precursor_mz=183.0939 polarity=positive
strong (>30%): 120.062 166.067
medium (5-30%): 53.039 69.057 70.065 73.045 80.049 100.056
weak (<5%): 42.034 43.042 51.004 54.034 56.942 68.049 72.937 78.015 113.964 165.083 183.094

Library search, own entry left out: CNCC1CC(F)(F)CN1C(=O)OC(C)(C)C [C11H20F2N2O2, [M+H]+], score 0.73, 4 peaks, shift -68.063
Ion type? [M+H]+
Elemental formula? C6H12F2N2O2
Neutral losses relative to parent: H3N (ammonia) to 166.067
Molecule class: Amino acids, peptides, and analogues
Detected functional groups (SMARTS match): carboxylic acid; primary amine
Give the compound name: Eflornithine
Connectivity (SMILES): C(F)(F)C(N)(CCCN)C(=O)O
MS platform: Orbitrap ID-X, MSn scans merged into one pseudo-MS2
Which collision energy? NCE 15/20/30/40/60 merged
